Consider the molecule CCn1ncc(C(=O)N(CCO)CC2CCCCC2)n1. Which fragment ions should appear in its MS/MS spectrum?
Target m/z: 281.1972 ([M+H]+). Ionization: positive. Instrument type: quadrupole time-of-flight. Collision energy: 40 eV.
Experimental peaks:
m/z	95.036	96.020	97.101	123.067	124.051	140.143	167.094	168.078
Intensity	0.02	0.42	0.02	0.08	1.00	0.03	0.12	0.09
annotation	-	C3H2N3O+	C7H13+	C5H7N4+	C5H6N3O+	C9H18N+	C7H11N4O+	C7H10N3O2+
Ion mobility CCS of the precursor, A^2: 167.8
